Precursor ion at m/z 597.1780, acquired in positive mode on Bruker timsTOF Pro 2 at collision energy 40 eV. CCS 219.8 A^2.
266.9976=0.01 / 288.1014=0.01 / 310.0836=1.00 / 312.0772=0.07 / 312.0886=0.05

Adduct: [2M+Na]+
Neutral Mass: 287.0940
Formula: C11H17N3O4S
